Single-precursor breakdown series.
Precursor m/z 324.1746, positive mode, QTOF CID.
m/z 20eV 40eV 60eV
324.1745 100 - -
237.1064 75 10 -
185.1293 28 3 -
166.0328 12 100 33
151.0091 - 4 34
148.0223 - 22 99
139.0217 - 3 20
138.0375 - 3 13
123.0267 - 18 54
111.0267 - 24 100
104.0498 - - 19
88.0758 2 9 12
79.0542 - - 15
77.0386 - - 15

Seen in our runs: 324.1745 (C16H26N3O2S+) tops the low-energy scan, 111.0267 (C6H7S+) tops the high-energy scan.
1. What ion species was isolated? [M+H]+
2. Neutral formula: C16H25N3O2S
3. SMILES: CC(C)(CNC(=O)N1CCc2sccc2C1)N1CCOCC1
